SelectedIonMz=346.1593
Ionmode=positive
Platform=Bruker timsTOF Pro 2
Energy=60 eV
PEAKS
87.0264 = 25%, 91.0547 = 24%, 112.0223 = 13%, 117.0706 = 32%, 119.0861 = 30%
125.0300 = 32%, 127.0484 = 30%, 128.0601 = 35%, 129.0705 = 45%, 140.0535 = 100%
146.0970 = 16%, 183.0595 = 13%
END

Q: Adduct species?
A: [M+H]+
Q: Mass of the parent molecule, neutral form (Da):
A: 345.1511
Q: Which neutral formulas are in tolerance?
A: C18H23N3O2S (+2.7 ppm), C10H19F4N7O2 (-4.7 ppm), C20H24ClNO2 (+7.1 ppm), C17H22F3NO3 (-9.1 ppm); 59 CHNOPSFCl formulas within 10 ppm
Q: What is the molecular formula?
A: C18H23N3O2S
Q: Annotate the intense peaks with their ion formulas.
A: 140.0535 C7H10NS+, 129.0705 C10H9+, 125.0300 C6H7NS+, 119.0861 C9H11+, 117.0706 C9H9+
Q: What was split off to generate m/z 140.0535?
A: C11H14N2O2
Q: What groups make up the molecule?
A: alcohol; urea; benzene ring; thiazole
Q: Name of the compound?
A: N-[2-(5-ethyl-1,3-thiazol-2-yl)ethyl]-1-(hydroxymethyl)-1,2,3,4-tetrahydroisoquinoline-2-carboxamide
Q: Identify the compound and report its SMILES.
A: CCc1cnc(CCNC(=O)N2CCc3ccccc3C2CO)s1
